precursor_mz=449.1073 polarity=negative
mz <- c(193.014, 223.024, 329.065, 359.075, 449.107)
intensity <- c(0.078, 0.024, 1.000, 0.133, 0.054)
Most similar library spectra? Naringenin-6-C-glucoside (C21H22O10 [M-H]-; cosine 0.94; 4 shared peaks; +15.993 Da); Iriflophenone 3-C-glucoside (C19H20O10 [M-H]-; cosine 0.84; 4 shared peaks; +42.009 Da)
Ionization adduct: [M-H]-
Write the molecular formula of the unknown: C21H22O11
Class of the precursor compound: Phenylpropanoids and polyketides > Flavonoids > Flavonoid glycosides
Pathway/superclass/class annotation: Shikimates and Phenylpropanoids / Flavonoids
Structural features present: ketone, phenol, alcohol, benzene ring
Best-matching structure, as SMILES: O=C1CC(c2ccc(O)c(O)c2)Oc2cc(O)c(C3OC(CO)C(O)C(O)C3O)c(O)c21
What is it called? 2-(3,4-dihydroxyphenyl)-5,7-dihydroxy-6-[3,4,5-trihydroxy-6-(hydroxymethyl)oxan-2-yl]-2,3-dihydrochromen-4-one
Instrument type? Orbitrap ID-X
Collision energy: NCE 20
